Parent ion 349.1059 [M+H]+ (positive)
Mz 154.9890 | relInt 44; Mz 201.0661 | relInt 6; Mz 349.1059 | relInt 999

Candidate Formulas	C16H17ClN4O3 (-0.8 ppm), C12H21ClF3N2O2P (+1.4 ppm), C9H16F4N6O2S (-1.5 ppm), C11H17ClF4N4O2 (+2.9 ppm), C15H21ClO7 (+3.0 ppm); 54 CHNOPSFCl formulas within 5 ppm
Formula	C16H17ClN4O3
Precursor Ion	C16H18ClN4O3+
Fragments	154.9890 C7H4ClO2+
Groups	amide, phenol, methoxy, benzene ring, piperazine, pyrimidine, aryl chloride
Smiles	COc1cc(N2CCN(C(=O)c3cc(O)ccc3Cl)CC2)ncn1
Instrument	Orbitrap ID-X
Collision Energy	NCE 15%
